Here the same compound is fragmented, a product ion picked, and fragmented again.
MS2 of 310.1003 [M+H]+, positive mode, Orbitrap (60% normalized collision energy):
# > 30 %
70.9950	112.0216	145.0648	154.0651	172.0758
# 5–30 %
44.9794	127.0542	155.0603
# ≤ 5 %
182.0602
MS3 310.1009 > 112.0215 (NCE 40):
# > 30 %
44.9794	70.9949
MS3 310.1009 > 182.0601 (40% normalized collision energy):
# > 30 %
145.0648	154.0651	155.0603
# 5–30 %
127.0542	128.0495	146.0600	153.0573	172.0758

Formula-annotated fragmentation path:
C17H16N3OS+ -(C12H10N2O)-> C5H6NS+
C17H16N3OS+ -(C5H8N2S)-> C12H8NO+
What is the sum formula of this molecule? C17H15N3OS
Molecular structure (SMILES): Cc1nc(CNC(=O)c2cncc(-c3ccccc3)c2)cs1
